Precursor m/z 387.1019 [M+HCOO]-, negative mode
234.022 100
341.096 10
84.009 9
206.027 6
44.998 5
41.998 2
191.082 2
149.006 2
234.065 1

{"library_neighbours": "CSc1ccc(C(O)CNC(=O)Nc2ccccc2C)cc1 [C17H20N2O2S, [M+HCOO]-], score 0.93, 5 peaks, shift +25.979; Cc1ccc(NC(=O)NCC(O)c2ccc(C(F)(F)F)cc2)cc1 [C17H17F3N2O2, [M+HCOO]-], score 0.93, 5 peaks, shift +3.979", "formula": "C18H18N2O3S", "diagnostic_ions": "41.998 = cyanate", "smiles": "Cc1ccccc1NC(=O)NCC(O)c1ccc(-c2ccco2)s1", "instrument": "Orbitrap ID-X", "collision_energy": "20% (normalized)"}
